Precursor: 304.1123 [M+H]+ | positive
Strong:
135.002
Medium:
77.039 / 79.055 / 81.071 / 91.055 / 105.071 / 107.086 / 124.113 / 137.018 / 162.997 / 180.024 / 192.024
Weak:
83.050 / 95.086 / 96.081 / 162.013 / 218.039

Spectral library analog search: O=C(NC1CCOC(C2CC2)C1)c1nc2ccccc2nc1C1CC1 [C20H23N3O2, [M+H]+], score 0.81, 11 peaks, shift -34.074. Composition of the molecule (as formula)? C15H17N3O2S. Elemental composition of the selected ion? C15H18N3O2S+. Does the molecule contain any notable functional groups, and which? amide; piperidine; thiophene; pyrimidine. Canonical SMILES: O=C(c1ncnc2ccsc12)N1CCCCC12CCOC2. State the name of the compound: 6-{thieno[3,2-d]pyrimidine-4-carbonyl}-2-oxa-6-azaspiro[4.5]decane. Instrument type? Bruker timsTOF Pro 2. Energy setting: 40 eV.
